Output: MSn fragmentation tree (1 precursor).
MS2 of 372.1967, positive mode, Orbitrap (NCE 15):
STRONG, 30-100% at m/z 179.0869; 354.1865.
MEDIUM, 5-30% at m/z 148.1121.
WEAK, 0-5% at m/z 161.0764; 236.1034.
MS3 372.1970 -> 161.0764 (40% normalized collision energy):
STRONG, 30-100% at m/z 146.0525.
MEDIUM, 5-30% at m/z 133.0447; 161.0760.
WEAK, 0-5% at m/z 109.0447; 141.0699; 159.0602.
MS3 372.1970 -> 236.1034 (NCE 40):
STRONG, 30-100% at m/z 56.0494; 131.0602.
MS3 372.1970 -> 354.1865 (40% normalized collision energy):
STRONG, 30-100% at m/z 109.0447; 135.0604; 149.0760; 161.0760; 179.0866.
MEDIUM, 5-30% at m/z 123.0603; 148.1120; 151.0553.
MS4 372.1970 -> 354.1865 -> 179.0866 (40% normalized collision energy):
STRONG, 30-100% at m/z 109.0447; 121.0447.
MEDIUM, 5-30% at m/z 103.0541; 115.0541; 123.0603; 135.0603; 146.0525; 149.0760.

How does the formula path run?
C22H27FNO3+ -(C11H17NO3)-> C11H10F+
C22H27FNO3+ -(H2O)-> C22H25FNO2+ -(C11H13NO)-> C11H12FO+
How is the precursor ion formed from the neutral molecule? [M+H]+
Which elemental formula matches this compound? C22H26FNO3
Output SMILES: Cc1cc(C)cc(C(O)CNC(=O)C2(c3ccc(F)cc3)CCOCC2)c1
